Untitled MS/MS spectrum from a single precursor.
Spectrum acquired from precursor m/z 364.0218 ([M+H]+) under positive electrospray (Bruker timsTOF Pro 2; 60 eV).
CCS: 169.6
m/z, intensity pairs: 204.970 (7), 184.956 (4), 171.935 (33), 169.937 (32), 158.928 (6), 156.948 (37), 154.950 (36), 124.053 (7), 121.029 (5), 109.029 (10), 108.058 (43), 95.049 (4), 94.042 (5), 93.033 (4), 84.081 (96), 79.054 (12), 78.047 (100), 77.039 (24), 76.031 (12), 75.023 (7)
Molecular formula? C13H18BrNO4S. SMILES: COc1cc(S(=O)(=O)N2CCCCC2)c(OC)cc1Br.
